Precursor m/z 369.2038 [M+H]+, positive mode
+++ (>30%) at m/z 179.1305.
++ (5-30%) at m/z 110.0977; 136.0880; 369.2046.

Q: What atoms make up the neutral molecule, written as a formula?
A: C19H24N6O2
Q: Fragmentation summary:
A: 179.1305 C9H15N4+, 136.0880 C7H10N3+, 110.0977 C7H12N+
Q: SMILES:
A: n1oc(CN2CCCC(Cn3cncn3)C2)nc1-c1ccc(C)c(OC)c1
Q: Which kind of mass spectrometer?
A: Bruker timsTOF Pro 2
Q: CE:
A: 20/40/60 eV combined
Q: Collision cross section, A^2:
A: 192.6
